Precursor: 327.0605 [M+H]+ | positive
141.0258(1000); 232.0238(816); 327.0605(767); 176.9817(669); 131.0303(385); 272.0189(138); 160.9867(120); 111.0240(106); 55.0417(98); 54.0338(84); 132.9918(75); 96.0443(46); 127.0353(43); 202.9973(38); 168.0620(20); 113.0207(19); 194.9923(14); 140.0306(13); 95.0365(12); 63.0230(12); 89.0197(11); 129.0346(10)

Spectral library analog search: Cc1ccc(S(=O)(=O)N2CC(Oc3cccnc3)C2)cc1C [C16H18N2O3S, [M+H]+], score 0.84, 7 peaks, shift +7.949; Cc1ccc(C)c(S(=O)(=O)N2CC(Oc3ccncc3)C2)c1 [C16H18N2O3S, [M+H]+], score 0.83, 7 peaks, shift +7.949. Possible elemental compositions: C14H12F2N2O3S (-1.4 ppm), C11H19ClN2O3S2 (+2.0 ppm), C12H12ClFN6S (+4.8 ppm); 49 CHNOPSFCl formulas within 5 ppm. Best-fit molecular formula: C14H12F2N2O3S. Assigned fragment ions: 232.0238 C9H8F2NO2S+; 202.9973 C8H5F2O2S+; 176.9817 C6H3F2O2S+; 160.9867 C6H3F2OS+; 132.9918 C5H3F2S+; 96.0443 C5H6NO+; 55.0417 C3H5N+; 54.0338 C3H4N+. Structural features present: sulfonamide; benzene ring; pyridine; aryl fluoride. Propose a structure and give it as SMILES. c1c(F)cc(F)cc1S(=O)(=O)N1CC(Oc2ccncc2)C1. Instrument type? Orbitrap ID-X. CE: merged NCE 20/30/60.
